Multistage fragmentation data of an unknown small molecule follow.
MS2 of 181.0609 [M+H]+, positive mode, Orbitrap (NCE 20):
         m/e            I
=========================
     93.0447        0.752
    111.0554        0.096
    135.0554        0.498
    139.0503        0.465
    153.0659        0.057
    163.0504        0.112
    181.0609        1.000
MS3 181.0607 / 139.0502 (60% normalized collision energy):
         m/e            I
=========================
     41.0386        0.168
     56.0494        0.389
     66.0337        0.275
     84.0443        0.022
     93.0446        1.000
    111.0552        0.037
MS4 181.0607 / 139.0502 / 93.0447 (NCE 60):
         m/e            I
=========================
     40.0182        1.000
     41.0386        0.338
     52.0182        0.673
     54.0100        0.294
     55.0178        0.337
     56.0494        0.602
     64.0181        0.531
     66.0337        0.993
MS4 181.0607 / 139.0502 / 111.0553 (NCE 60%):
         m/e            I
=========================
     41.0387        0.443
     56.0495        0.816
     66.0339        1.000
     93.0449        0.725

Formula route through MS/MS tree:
C8H9N2O3+, minus C2H2O gives C6H7N2O2+, minus CH2O2 gives C5H5N2+
C8H9N2O3+, minus C2H2O gives C6H7N2O2+, minus CO gives C5H7N2O+
1. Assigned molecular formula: C8H8N2O3
2. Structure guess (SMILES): C(=O)(O)c1cccc(NC(C)=O)n1
3. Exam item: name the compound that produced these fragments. 6-Acetamidopicolinic acid
